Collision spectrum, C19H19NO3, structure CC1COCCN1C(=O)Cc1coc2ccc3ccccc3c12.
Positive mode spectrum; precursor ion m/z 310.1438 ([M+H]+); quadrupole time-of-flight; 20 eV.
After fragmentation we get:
70.029 / 4 = C3H4NO+ | 72.044 / 4 = C3H6NO+ | 100.076 / 2 = C5H10NO+ | 102.092 / 67 = C5H12NO+ | 128.071 / 22 = C6H10NO2+ | 181.066 / 38 = C13H9O+ | 209.061 / 5 = C14H9O2+ | 252.103 / 3 = C16H14NO2+ | 310.145 / 100 = C19H20NO3+
Ion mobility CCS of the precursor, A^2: 170.5
